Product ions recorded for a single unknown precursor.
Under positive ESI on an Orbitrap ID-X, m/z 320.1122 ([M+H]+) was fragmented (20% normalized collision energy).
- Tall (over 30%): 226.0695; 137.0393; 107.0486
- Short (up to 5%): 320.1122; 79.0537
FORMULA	C17H18FNO2S
SMILES	Cc1ccc(C(=O)N2CCSC(c3ccco3)CC2)cc1F
